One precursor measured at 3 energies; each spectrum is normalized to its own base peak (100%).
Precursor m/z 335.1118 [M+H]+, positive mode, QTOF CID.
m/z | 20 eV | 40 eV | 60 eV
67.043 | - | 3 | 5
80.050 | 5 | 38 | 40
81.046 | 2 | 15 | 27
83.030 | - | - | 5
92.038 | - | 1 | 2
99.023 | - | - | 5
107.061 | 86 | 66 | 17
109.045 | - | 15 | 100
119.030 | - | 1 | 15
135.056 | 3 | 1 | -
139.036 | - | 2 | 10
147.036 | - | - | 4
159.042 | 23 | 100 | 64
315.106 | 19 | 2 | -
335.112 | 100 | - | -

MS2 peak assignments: 315.106 C16H13F2N4O+; 159.042 C8H6F3+. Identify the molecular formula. C16H13F3N4O. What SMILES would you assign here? FC(F)(F)c1ccc(Cc2noc(C3(n4cccn4)CC3)n2)cc1.
